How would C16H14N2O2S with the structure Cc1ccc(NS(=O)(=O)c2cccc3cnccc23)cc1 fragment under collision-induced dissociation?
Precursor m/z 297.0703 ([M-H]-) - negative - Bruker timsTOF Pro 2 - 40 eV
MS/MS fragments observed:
297.0689 7 C16H13N2O2S-
233.1088 79
231.0929 100
217.0775 5
144.0458 24
143.0602 3
128.0508 7 C9H6N-
106.0669 65 C7H8N-
105.0590 36 C7H7N-
104.0504 3 C7H6N-
CCS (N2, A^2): 167.1
